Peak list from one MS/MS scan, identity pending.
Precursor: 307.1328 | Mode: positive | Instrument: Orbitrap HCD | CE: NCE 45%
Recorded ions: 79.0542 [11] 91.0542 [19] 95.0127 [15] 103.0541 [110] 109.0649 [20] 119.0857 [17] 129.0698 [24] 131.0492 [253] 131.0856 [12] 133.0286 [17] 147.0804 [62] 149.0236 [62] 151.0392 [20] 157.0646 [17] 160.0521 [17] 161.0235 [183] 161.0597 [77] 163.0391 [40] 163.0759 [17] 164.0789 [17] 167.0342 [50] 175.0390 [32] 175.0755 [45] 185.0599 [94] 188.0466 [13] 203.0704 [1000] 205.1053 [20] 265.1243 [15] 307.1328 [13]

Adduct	[M+H]+
Formula	C20H18O3
Np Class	Shikimates and Phenylpropanoids; Flavonoids; Chalcones
Name	lonchocarpin
Smiles	CC1(C)C=Cc2c(ccc(C(=O)C=Cc3ccccc3)c2O)O1
Reported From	Pongamia pinnata, Lonchocarpus sericeus, Lonchocarpus guatemalensis, Lonchocarpus cultratus
